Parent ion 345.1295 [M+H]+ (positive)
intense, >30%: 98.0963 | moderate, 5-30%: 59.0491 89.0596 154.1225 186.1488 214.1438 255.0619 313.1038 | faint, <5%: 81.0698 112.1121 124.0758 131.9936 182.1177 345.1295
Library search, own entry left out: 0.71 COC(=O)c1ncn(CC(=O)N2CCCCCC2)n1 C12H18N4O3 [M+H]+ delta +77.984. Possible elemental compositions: C20H18F2O3 (-0.5 ppm), C10H17ClN10O2 (-0.7 ppm), C15H24N2O3S2 (-1.8 ppm), C9H21ClN6O6 (+3.2 ppm); 37 CHNOPSFCl formulas within 5 ppm. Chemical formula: C15H24N2O3S2. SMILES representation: C1CC(CSc2nc(C)cs2)CCN1C(=O)C(COC)OC. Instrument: Orbitrap ID-X. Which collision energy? NCE 30%.
